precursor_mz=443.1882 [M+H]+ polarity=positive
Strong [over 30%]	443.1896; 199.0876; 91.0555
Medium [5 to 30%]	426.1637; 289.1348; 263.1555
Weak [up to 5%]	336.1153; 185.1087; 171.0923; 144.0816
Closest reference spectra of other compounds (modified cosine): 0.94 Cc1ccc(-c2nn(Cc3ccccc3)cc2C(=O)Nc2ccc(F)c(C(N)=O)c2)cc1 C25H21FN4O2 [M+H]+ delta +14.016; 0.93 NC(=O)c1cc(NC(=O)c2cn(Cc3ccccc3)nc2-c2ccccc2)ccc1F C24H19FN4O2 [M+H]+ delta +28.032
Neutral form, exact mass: 442.1805
Write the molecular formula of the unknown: C26H23FN4O2
Precursor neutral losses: H3N (ammonia) to 426.1637
Tentative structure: c1c(NC(=O)c2cn(Cc3ccccc3)nc2-c2ccc(C)c(C)c2)ccc(F)c1C(N)=O
Name: 1-benzyl-N-(3-carbamoyl-4-fluorophenyl)-3-(3,4-dimethylphenyl)-1H-pyrazole-4-carboxamide
MS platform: Bruker timsTOF Pro 2
Collision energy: stepped 20/40/60 eV
CCS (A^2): 206.3
